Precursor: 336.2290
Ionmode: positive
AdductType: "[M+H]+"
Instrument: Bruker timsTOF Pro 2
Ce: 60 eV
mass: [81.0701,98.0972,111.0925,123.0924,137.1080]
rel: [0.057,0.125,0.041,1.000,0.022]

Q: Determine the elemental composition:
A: C18H29N3O3
Q: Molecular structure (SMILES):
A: CCOC(=O)C1(NC(=O)CCc2c(C)nn(C)c2C)CCCCC1
Q: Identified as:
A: ethyl 1-[3-(1,3,5-trimethyl-1H-pyrazol-4-yl)propanamido]cyclohexane-1-carboxylate
